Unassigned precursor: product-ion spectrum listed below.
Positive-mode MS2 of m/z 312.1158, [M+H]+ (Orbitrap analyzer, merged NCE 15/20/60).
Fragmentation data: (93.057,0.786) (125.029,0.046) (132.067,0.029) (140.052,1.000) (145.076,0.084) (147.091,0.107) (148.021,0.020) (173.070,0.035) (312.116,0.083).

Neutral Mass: 311.1092
Precursor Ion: C17H18N3OS+
Formula: C17H17N3OS
Rdbe: 11
Groups: urea, thioether, benzene ring, indole
Smiles: CSc1ccccc1NC(=O)Nc1cn(C)c2ccccc12
